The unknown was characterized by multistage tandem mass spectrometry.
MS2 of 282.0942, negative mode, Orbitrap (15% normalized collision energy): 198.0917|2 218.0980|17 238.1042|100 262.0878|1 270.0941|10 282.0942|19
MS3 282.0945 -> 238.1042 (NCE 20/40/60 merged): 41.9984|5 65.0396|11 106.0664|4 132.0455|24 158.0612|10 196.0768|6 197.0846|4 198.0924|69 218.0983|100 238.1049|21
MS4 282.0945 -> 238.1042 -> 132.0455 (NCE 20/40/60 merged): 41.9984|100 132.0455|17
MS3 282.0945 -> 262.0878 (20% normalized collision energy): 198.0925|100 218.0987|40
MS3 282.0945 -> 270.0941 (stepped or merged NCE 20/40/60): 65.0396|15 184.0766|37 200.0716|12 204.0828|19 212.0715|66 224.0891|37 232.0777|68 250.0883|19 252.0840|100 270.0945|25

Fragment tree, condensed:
C14H14F2NO3- -(CO2)-> C13H14F2NO- -(C5H8F2)-> C8H6NO-
C14H14F2NO3- -(FH)-> C14H13FNO3-
C14H14F2NO3- -(C)-> C13H14F2NO3-
Adduct:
[M-H]-
Write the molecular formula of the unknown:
C14H15F2NO3
Resolved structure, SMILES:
CC(F)(F)C1(C(=O)Nc2cccc(CC(=O)O)c2)CC1
